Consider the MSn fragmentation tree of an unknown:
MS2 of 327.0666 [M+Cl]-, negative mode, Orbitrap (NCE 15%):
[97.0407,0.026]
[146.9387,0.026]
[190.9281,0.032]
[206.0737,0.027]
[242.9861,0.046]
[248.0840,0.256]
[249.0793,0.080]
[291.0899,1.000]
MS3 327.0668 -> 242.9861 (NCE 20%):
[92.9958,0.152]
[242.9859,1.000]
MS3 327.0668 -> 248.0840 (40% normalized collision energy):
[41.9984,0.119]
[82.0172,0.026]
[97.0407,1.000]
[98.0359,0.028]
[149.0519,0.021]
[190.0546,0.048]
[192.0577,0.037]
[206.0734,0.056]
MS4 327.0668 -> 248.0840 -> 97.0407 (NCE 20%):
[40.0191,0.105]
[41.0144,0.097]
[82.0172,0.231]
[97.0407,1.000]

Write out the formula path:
C13H13ClFN4O3- -(CH2ClNO)-> C12H11FN3O2- -(C8H6FNO)-> C4H5N2O-
FORMULA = C13H13FN4O3
SMILES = Cc1cc(NC(=O)CNc2ccc(F)c(C(N)=O)c2)no1
NAME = 2-fluoro-5-({[(5-methyl-1,2-oxazol-3-yl)carbamoyl]methyl}amino)benzamide
